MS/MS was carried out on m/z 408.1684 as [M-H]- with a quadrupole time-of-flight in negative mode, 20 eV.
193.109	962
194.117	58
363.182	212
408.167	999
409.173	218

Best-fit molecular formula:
C21H23N5O4
What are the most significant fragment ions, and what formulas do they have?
193.109 C9H13N4O-
Top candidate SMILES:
NC(=O)c1cc(C2CCCN(C(=O)CCCN3C(=O)c4ccccc4C3=O)C2)n[nH]1
